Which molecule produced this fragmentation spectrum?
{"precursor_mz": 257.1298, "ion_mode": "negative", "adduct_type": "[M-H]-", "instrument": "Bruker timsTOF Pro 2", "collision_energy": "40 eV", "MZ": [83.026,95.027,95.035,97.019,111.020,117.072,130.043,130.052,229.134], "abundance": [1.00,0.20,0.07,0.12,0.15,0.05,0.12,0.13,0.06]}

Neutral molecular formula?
C15H18N2O2
Name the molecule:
4-methyl-N-(1,2-oxazol-4-yl)-3-phenylpentanamide
Top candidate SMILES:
CC(C)C(CC(=O)Nc1cnoc1)c1ccccc1
